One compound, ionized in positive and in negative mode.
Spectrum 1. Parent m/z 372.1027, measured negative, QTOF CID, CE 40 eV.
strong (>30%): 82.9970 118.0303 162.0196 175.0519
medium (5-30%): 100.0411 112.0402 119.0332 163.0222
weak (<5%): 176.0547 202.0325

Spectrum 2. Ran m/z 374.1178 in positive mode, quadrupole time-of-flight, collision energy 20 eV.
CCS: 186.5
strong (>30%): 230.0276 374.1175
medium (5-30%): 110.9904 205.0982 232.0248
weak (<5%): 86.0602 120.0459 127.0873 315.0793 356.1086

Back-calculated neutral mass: 373.1100 from 372.1027 as [M-H]-; 373.1105 from 374.1178 as [M+H]+.
FORMULA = C18H19N3O4S
FRAGMENTS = from the [M-H]- precursor, 175.0519 C9H7N2O2-; 118.0303 C7H4NO-; 112.0402 C5H6NO2-; 100.0411 C4H6NO2-; 82.9970 C4H3S-
NAME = N-methyl-4-[3-(thiophene-2-amido)benzoyl]morpholine-2-carboxamide
SMILES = CNC(=O)C1CN(C(=O)c2cccc(NC(=O)c3cccs3)c2)CCO1
